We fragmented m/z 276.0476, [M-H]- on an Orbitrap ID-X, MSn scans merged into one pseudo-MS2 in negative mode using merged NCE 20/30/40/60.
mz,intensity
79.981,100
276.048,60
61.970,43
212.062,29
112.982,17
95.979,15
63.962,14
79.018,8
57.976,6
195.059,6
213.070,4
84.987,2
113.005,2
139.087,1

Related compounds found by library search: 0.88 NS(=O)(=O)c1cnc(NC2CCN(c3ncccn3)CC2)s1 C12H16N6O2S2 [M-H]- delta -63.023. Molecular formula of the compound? C9H15N3O3S2. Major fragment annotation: 195.059 C9H11N2OS-; 95.979 C3N2S-; 79.981 H2NO2S-; 63.962 O2S-; 61.970 NOS-. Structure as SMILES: O=S(N)(=O)c1cnc(NC2CCCC(O)C2)s1.
